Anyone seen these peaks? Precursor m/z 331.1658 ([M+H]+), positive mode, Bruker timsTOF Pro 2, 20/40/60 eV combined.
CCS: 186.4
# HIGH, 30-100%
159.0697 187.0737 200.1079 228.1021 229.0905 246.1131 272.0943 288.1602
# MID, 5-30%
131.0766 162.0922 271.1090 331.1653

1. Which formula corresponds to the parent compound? C18H22N2O4
2. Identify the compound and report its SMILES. N1C(=O)NC(C)=C(C(=O)OC(C)C)C1c1ccc(OCC=C)cc1
